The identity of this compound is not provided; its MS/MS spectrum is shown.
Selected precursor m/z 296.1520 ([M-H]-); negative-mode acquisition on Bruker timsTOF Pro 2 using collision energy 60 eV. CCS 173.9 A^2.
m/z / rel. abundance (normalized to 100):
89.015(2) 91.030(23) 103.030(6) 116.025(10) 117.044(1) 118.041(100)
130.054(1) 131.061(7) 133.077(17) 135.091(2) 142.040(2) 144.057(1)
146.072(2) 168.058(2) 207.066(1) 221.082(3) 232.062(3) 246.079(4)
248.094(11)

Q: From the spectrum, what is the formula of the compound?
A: C16H19N5O
Q: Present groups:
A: methoxy; nitrile; pyridine; pyrrolidine; imidazole
Q: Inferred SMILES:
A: c1cc(N2CC(OC)CC2c2nc(C)c(C)[nH]2)cnc1C#N
Q: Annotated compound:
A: 5-[(2S,4R)-2-(4,5-dimethyl-1H-imidazol-2-yl)-4-methoxypyrrolidin-1-yl]pyridine-2-carbonitrile
